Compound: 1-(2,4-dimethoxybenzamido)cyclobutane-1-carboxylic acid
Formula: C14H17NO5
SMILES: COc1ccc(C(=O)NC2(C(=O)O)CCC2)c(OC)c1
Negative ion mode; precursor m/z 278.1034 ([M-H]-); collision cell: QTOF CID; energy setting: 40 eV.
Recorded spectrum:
strong (>30%): 159.0325 [C9H5NO2-] 176.0346 [C9H6NO3-]
medium (5-30%): 92.0266 [C6H4O-] 107.0505 [C7H7O-] 121.0298 [C7H5O2-] 131.0372 [C8H5NO-] 144.0452 [C9H6NO-] 160.0410 [C9H6NO2-] 174.0572 [C10H8NO2-] 188.0347 [C10H6NO3-] 189.0438 [C10H7NO3-] 190.0516 [C10H8NO3-] 204.0674 [C11H10NO3-]
weak (<5%): 96.0459 [C5H6NO-] 117.0216 [C7H3NO-] 146.0248 [C8H4NO2-] 148.0169 [C8H4O3-] 149.0247 [C8H5O3-] 161.0114
